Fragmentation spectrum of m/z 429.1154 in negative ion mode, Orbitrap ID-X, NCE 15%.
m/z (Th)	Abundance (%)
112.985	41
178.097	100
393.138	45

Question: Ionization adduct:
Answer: [M+Cl]-
Question: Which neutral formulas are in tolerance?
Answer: C19H16F2N8 (-1.5 ppm), C16H25F3N4S2 (-3.2 ppm), C18H23FN4O3S (-3.8 ppm); 65 CHNOPSFCl formulas within 5 ppm
Question: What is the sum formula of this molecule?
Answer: C18H23FN4O3S
Question: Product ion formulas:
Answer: 393.138 C18H22FN4O3S-; 178.097 C9H12N3O-
Question: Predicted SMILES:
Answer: Cc1cc(S(=O)(=O)NCCOc2cc(N3CCCCC3)ncn2)ccc1F
